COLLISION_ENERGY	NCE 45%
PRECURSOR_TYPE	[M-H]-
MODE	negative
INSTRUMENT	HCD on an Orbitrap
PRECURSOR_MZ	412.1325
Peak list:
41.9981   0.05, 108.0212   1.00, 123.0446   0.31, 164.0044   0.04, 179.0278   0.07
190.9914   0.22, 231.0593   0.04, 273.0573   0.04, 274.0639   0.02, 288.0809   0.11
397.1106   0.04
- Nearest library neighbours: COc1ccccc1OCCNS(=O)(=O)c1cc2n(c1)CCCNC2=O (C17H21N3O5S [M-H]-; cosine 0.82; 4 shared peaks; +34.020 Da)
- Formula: C21H23N3O4S
- Top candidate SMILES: c12nc(NC(=O)N3CCC(Oc4ccc(OC)cc4)CC3)sc1cccc2OC
